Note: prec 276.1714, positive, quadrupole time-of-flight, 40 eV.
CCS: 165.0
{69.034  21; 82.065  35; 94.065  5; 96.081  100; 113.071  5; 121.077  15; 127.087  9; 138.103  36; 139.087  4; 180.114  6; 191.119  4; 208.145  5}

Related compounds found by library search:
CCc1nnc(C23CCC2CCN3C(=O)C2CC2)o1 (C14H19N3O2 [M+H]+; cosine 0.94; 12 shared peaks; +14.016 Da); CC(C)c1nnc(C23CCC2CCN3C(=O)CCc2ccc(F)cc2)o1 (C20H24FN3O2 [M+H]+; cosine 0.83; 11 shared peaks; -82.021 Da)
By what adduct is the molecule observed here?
[M+H]+
Possible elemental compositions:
C8H21N9S (+0.2 ppm), C15H21N3O2 (+2.7 ppm), C13H26NO3P (-3.3 ppm), C14H26ClNO2 (-3.9 ppm), C8H18FN9O (+8.3 ppm); 9 CHNOPSFCl formulas within 10 ppm
Which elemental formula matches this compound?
C15H21N3O2
Tentative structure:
N1(C(=O)C2CC2)CCC2CCC21c1nnc(C(C)C)o1
